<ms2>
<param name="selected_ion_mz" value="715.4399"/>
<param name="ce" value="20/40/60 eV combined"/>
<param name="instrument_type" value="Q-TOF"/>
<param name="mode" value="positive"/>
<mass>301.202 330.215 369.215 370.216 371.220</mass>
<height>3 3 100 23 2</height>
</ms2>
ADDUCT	[2M+Na]+
FORMULA	C20H30N2O3
PRECURSOR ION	C40H60N4NaO6+
FRAGMENTS	369.215 C20H30N2NaO3+
